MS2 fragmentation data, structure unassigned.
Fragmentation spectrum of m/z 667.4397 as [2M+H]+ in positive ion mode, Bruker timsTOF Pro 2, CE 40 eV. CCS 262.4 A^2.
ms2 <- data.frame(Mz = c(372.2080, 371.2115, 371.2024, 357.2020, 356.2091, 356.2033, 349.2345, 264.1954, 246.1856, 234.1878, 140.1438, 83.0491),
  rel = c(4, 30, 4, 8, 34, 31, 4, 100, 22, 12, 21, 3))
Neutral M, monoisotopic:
333.2165
Which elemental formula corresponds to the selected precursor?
C34H55N10O4+
Assign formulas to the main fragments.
234.1878 C15H24NO+; 140.1438 C9H18N+; 83.0491 C5H7O+
Peak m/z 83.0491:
C5H7O+
Anyone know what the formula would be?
C17H27N5O2
Hydrogen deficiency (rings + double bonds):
7
Detected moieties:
amide
Resolved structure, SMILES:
O=C(CC1(n2cnnn2)CCOCC1)NC1CC1C1CCCCC1
